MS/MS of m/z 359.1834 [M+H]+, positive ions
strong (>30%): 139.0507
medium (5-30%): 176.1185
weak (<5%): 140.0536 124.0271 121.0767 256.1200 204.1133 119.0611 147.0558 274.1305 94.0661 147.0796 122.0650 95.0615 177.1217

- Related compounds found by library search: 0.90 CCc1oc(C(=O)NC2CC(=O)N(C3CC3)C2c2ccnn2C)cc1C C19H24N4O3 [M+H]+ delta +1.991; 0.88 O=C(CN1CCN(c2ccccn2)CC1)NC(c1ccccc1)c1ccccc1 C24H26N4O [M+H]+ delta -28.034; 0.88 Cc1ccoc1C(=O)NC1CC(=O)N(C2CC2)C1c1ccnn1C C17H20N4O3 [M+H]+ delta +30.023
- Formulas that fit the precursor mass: C17H22N6O3 (+2.2 ppm), C17H30N2O2S2 (+3.5 ppm), C12H23ClN10O (+4.6 ppm); 62 CHNOPSFCl formulas within 10 ppm
- Assigned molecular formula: C17H22N6O3
- Assign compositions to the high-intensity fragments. 256.1200 C13H14N5O+; 176.1185 C10H14N3+; 139.0507 C6H7N2O2+; 121.0767 C7H9N2+
- Total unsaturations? 10
- Which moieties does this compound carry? amide, lactam, methoxy, pyrazole
- Any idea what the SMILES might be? COc1cc(C(=O)NC2CC(=O)N(C3CC3)C2c2ccnn2C)nn1C
- Instrument: Bruker timsTOF Pro 2
- Collision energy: 40 eV
- CCS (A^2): 193.0
